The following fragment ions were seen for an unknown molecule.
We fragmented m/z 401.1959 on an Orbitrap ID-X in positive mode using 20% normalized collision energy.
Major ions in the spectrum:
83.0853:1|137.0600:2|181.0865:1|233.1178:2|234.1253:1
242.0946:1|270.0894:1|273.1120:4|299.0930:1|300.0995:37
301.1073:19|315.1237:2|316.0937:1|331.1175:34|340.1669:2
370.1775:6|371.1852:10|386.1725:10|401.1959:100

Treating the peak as [M+H]+ leaves a neutral of 401.1959 - 1.0073 = 400.1886 Da.
Even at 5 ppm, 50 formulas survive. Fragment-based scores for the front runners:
C23H28O6 +0.1 ppm, 98%
C21H30F2O3S +0.6 ppm, 96%
C16H28N6O4S -1.6 ppm, 96%
Formula C23H28O6 matches the most product ion signal (+0.1 ppm, 10 rings plus double bonds).
Product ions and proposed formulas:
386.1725 C22H26O6+, loss of a methyl radical (CH3)
371.1852 C22H27O5+, loss of formaldehyde (CH2O)
331.1175 C18H19O6+, loss of C5H10
301.1073 C17H17O5+, loss of C6H12O
300.0995 C17H16O5+, loss of C6H13O
What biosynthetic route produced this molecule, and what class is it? Shikimates and Phenylpropanoids; Lignans; Dibenzocyclooctadienes lignans
Reported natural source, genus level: Schisandra
Best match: COc1cc2c(c(OC)c1OC)-c1c(cc3c(c1OC)OCO3)CC(C)C(C)C2 [C23H28O6]
